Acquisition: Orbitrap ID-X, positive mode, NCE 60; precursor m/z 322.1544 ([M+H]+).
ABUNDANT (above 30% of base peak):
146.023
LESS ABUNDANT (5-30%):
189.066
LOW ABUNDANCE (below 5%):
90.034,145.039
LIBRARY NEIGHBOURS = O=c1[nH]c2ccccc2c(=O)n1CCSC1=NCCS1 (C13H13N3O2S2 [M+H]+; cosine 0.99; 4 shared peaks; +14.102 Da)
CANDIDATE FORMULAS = C16H23ClF3N (0.0 ppm), C9H17F2N9O2 (-0.6 ppm), C19H19N3O2 (-1.9 ppm), C11H21ClFN7O (-2.8 ppm), C12H24FN5S2 (+4.4 ppm); 18 CHNOPSFCl formulas within 5 ppm
FORMULA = C19H19N3O2
SMILES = O=c1[nH]c2ccccc2c(=O)n1CCN1CCc2ccccc2C1
